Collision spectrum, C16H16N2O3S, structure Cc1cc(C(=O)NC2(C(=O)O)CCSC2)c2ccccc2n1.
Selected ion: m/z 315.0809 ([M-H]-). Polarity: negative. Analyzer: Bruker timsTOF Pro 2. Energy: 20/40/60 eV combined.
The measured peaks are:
142.066:47[C10H8N-] 184.077:3 225.104:100[C14H13N2O-] 271.092:3[C15H15N2OS-] 315.081:5[C16H15N2O3S-]
